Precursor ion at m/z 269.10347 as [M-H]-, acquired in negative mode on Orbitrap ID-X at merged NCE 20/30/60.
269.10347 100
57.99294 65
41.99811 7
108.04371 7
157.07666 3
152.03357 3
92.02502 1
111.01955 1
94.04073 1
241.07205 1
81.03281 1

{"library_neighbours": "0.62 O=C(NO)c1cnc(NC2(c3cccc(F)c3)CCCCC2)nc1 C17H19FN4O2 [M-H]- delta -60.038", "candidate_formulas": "C9H15ClN8 (-0.3 ppm), C14H14N4O2 (-3.4 ppm), C8H19ClN4O4 (+4.7 ppm); 11 CHNOPSFCl formulas within 5 ppm", "formula": "C14H14N4O2", "diagnostic_ions": "41.99811 = cyanate", "smiles": "O=C(NO)c1cnc(NC2(c3ccccc3)CC2)nc1"}
